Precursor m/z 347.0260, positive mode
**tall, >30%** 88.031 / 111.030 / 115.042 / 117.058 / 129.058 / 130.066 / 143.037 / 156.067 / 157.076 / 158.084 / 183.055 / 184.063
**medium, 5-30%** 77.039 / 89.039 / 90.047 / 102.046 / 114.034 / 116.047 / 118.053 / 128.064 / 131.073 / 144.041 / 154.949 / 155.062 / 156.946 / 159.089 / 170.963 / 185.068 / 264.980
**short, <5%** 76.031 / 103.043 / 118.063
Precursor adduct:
[M+H]+
Provide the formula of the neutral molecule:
C13H11BrN6O
What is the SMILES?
c1(NC(=O)c2cc(C)n(-c3ccc(Br)cc3)n2)nnc[nH]1
MS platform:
Bruker timsTOF Pro 2
Collision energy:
60 eV
CCS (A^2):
173.3
